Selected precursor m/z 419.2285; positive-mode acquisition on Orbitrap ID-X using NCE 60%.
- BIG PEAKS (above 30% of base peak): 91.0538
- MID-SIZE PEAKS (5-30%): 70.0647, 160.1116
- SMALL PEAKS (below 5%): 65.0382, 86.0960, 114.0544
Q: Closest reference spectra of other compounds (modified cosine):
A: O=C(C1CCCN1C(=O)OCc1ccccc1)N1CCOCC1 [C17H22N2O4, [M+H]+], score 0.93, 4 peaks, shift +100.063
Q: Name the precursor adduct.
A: [M+H]+
Q: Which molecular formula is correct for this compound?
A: C21H30N4O5
Q: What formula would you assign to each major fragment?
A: 160.1116 C11H14N+; 91.0538 C7H7+; 70.0647 C4H8N+
Q: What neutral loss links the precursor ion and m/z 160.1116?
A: C10H17N3O5
Q: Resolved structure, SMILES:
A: CC(C)CC(NC(=O)C1CCCN1C(=O)OCc1ccccc1)C(=O)NCC(N)=O
Q: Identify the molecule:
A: Z-Pro-leu-gly-NH2
